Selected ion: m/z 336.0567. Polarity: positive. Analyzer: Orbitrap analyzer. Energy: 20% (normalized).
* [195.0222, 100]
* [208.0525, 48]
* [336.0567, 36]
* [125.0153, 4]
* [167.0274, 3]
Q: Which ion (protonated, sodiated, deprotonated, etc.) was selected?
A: [M+H]+
Q: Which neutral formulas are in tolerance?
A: C15H14ClN3O2S (-0.3 ppm), C11H4F3N9O (+1.0 ppm), C13H16ClFNO4P (+1.4 ppm), C12H15ClFN3O3S (-3.7 ppm); 47 CHNOPSFCl formulas within 5 ppm
Q: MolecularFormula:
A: C15H14ClN3O2S
Q: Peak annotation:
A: 208.0525 C11H11ClNO+, 195.0222 C8H7N2O2S+, 125.0153 C7H6Cl+
Q: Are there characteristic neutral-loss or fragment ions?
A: 125.0153 = chlorobenzyl
Q: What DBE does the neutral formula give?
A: 10
Q: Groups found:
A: amide; thioether; benzene ring; pyrimidine; aryl chloride
Q: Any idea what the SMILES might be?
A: O=C(CC1CSc2nccc(=O)n21)NCc1ccccc1Cl
